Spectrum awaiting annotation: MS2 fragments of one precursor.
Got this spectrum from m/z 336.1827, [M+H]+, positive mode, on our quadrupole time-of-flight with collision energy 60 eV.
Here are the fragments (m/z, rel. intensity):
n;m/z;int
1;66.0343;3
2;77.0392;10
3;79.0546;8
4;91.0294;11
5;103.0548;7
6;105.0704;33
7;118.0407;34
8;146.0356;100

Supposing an [M+H]+ ion, M works out to 336.1827 - 1.0073 = 335.1754 Da.
26 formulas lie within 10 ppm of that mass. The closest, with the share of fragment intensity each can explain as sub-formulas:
C16H22FN5O2 -1.0 ppm, 100%
C19H21N5O +2.4 ppm, 100%
C17H26N3O2P -2.5 ppm, 100%
C18H26ClN3O -3.0 ppm, 100%
C16H25N5OS -7.6 ppm, 100%
Result: C19H21N5O (+2.4 ppm, RDBE 12). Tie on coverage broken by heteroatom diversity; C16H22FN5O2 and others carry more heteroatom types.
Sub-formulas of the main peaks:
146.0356 C7H4N3O+, loss of C12H18N2
118.0407 C6H4N3+, loss of C13H18N2O
105.0704 C8H9+, loss of C11H13N5O
91.0294 C5H3N2+, loss of C14H19N3O
77.0392 C6H5+, loss of C13H17N5O; phenyl
Interpreted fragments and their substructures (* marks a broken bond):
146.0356 *C(=O)c1cnn2cccnc12
118.0407 *c1cnn2cccnc12
105.0704 *Cc1ccccc1C
77.0392 *c1ccccc1*
All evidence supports C19H21N5O with the connectivity Cc1ccccc1CN1CCN(C(=O)c2cnn3cccnc23)CC1.
